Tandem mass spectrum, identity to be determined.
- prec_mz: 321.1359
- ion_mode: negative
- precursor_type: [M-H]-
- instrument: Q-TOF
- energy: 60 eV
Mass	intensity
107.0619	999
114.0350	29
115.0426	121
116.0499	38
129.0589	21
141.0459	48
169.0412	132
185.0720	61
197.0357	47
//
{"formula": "C18H18N4O2", "smiles": "Cc1cccc(NC(=O)CN(C)C(=O)c2ccc3cc[nH]c3c2)n1"}
